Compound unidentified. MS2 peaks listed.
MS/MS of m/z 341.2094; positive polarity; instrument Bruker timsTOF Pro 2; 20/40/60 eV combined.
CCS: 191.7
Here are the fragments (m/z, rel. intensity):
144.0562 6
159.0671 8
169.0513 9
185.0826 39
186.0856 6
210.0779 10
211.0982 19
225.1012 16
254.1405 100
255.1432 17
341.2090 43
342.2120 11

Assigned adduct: [M+H]+. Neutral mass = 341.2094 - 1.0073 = 340.2021 Da.
Accurate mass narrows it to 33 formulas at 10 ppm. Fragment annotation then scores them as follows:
C15H33FN2OS2 +0.9 ppm, 74%
C18H24N6O +2.8 ppm, 86%
C14H29FN2O6 +3.4 ppm, 74%
C17H28N2O5 +6.8 ppm, 77%
Going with C18H24N6O here - most fragments fit it, +2.8 ppm off, RDBE 10.
Assigned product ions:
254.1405 C14H16N5+, loss of C4H9NO
211.0982 C12H11N4+, loss of C6H14N2O
210.0779 C11H8N5+, loss of C7H17NO
185.0826 C10H9N4+, loss of C8H16N2O
169.0513 C9H5N4+, loss of C9H20N2O
159.0671 C8H7N4+, loss of C10H18N2O
144.0562 C8H6N3+, loss of C10H19N3O
The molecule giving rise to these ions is CC(C)NC(=O)C(C)N1CCN(c2nc3ccccn3c2C#N)CC1 (C18H24N6O).
